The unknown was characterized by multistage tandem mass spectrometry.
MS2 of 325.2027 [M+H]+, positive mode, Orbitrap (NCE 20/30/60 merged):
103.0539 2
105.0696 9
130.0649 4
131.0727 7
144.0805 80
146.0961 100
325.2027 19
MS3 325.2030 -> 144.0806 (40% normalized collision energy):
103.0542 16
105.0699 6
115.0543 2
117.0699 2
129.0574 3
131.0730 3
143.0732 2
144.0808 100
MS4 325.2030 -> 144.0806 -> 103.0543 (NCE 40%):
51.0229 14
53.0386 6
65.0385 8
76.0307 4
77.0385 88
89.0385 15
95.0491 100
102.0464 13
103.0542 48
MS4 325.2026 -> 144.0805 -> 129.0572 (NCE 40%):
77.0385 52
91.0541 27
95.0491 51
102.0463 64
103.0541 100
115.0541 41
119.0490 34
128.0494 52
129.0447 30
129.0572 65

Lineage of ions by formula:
C19H25N4O+ -(C9H15N3O)-> C10H10N+ -(C2H3N)-> C8H7+
C19H25N4O+ -(C9H15N3O)-> C10H10N+ -(CH3)-> C9H7N+
- Determine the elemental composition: C19H24N4O
- Give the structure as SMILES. CN1Cc2ccccc2C(NC(=O)c2ccnn2C2CCCC2)C1
